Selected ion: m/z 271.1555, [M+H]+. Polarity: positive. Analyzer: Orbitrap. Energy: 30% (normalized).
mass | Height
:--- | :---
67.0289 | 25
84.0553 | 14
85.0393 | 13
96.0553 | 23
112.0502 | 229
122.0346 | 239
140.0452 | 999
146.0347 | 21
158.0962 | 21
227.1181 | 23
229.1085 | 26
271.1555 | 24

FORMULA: C15H18N4O
GROUPS: amide, benzene ring
SMILES: c1nc(N)cnc1C(=O)Nc1c(C)cccc1C(C)C
NAME: 5-amino-N-[2-methyl-6-(propan-2-yl)phenyl]pyrazine-2-carboxamide
